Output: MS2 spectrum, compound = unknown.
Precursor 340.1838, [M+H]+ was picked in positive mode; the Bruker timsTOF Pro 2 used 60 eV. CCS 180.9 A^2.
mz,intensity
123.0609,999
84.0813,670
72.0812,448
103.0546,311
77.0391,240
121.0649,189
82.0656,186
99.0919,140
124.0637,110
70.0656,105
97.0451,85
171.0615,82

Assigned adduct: [M+H]+. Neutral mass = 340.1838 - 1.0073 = 339.1765 Da.
A 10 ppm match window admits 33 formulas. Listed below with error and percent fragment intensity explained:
C17H23F2N3O2 +2.0 ppm, 100%
C20H22FN3O +5.4 ppm, 100%
C13H19F2N9 +10.0 ppm, 100%
Although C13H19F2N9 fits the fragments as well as C17H23F2N3O2 does, the formula is C17H23F2N3O2 (+2.0 ppm, RDBE 7).
The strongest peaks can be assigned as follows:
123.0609 C8H8F+, loss of C9H16FN3O2
121.0649 C8H9O+, loss of C9H15F2N3O
103.0546 C8H7+, loss of C9H17F2N3O2
99.0919 C5H11N2+, loss of C12H13F2NO2
84.0813 C5H10N+, loss of C12H14F2N2O2; tetrahydropyridinium (piperidine type)
82.0656 C5H8N+, loss of C12H16F2N2O2
77.0391 C6H5+, loss of C11H19F2N3O2; phenyl
72.0812 C4H10N+, loss of C13H14F2N2O2
70.0656 C4H8N+, loss of C13H16F2N2O2
Substructures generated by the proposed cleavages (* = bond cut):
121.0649 *Cc1cc(C)ccc1O*
103.0546 *Cc1cc(C)ccc1*
84.0813 *C1CCN(*)CC1
82.0656 *C1CCN(*)CC1
Top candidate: N-{[2-(difluoromethoxy)-5-methylphenyl]methyl}-1,4-diazabicyclo[3.2.2]nonane-4-carboxamide, C17H23F2N3O2, SMILES Cc1ccc(OC(F)F)c(CNC(=O)N2CCN3CCC2CC3)c1
